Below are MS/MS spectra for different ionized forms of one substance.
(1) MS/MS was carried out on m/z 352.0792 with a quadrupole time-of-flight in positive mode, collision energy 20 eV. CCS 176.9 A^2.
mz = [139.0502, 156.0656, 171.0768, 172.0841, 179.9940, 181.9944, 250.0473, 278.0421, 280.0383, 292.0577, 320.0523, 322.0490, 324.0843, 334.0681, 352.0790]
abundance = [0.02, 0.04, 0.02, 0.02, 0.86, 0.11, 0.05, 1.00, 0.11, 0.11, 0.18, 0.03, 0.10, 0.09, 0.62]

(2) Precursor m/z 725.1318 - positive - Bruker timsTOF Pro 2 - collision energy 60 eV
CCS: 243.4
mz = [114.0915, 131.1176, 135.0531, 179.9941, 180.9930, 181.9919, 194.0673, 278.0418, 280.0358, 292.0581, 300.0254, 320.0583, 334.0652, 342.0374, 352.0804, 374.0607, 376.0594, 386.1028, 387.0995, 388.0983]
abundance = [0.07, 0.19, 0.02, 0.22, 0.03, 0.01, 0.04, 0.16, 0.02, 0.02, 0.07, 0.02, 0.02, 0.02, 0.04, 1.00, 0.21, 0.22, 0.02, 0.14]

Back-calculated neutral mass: 351.0719 from 352.0792 as [M+H]+; 351.0713 from 725.1318 as [2M+Na]+.
formula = C15H17N3O3S2
fragments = from the [M+H]+ precursor, 324.0843 C14H18N3O2S2+; 320.0523 C14H14N3O2S2+; 292.0577 C13H14N3OS2+; 278.0421 C12H12N3OS2+; 179.9940 C8H6NS2+
smiles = COC(=O)CC1C(=O)NCCN1Cc1csc(-c2ccsc2)n1
